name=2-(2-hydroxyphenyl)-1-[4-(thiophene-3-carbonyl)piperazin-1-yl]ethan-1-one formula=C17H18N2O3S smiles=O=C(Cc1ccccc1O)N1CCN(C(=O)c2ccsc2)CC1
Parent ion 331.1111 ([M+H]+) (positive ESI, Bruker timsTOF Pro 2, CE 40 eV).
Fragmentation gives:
Dominant, over 30%: 107.0497 [C7H7O+]; 110.9905 [C5H3OS+] | Intermediate, 5 to 30%: 77.0386 [C6H5+]; 197.0747 [C9H13N2OS+] | Minor, up to 5%: 79.0541 [C6H7+]; 82.9951 [C4H3S+]; 154.0327 [C7H8NOS+]
